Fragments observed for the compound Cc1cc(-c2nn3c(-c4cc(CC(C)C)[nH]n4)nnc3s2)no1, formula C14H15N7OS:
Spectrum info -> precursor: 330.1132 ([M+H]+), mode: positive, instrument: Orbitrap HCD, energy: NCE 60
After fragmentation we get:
43.0177: 13%; 54.0336: 7%; 57.0696: 12%; 68.0240: 4%; 83.9900: 9%; 94.0397: 20%; 106.0398: 8%; 107.0476: 26%; 123.0426: 5%; 126.0007: 100%; 134.0712: 4%; 150.1026: 76%; 206.0375: 4%; 207.0705: 3%; 287.0597: 10%; 330.1146: 5%
